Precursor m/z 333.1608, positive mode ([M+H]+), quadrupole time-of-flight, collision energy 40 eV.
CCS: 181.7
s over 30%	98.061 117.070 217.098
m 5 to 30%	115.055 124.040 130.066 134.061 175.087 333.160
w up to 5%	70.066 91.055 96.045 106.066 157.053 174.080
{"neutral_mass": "332.1525", "formula": "C21H20N2O2", "fragments": "217.098 C12H13N2O2+; 134.061 C8H8NO+; 130.066 C9H8N+; 117.070 C9H9+; 98.061 C5H8NO+", "smiles": "Cc1nc(C)c(C(=O)N(c2ccccc2)C2Cc3ccccc3C2)o1"}
